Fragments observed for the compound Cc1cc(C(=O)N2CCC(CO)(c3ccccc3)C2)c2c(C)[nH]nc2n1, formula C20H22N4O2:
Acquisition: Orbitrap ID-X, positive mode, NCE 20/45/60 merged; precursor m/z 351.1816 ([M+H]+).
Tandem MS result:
91.054/80 <C7H7+> | 107.060/37 | 119.060/25 | 120.080/144 <C8H10N+> | 133.063/89 <C7H7N3+> | 134.071/24 <C7H8N3+> | 145.088/61 <C10H11N+> | 146.071/145 <C8H8N3+> | 146.096/28 <C10H12N+> | 147.079/988 <C8H9N3+> | 148.087/923 <C8H10N3+> | 162.066/57 <C8H8N3O+> | 174.066/35 <C9H8N3O+> | 175.098/33 <C9H11N4+> | 176.082/92 <C9H10N3O+> | 180.077/22 | 203.093/372 <C10H11N4O+> | 214.097/23 <C12H12N3O+> | 305.140/41 <C18H17N4O+> | 351.181/999 <C20H23N4O2+>
